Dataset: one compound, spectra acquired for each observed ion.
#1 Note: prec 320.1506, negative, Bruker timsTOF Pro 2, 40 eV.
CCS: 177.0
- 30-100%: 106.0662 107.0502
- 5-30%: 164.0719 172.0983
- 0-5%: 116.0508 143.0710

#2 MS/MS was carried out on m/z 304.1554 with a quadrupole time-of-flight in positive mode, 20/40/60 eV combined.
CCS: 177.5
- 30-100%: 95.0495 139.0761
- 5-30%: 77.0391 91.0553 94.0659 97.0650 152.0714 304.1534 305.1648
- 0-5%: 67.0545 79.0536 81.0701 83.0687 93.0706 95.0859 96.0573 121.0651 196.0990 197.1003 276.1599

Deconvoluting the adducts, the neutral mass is 321.1579 from 320.1506 as [M-H]-, 321.1587 from 304.1554 as [M+H-H2O]+.
formula	C17H23NO5
fragments	from the [M+H-H2O]+ precursor, 152.0714 C8H10NO2+, 139.0761 C8H11O2+, 97.0650 C6H9O+, 95.0495 C6H7O+, 77.0391 C6H5+
smiles	Cc1ccccc1OCC(=O)NCC(C(=O)O)C1CCOCC1
